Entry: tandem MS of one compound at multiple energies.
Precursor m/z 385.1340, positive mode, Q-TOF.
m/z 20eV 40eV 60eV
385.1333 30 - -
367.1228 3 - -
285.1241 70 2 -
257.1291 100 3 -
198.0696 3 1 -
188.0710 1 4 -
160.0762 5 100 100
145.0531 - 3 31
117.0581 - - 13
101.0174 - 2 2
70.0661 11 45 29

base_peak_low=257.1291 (C15H17N2O2+); base_peak_high=160.0762 (C10H10NO+)
adduct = [M+H]+
fragments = 285.1241 C16H17N2O3+, 257.1291 C15H17N2O2+, 160.0762 C10H10NO+, 117.0581 C8H7N+, 70.0661 C4H8N+
formula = C19H20N4O3S
smiles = COc1ccc2[nH]cc(CC(=O)N3CCCC3C(=O)Nc3nccs3)c2c1
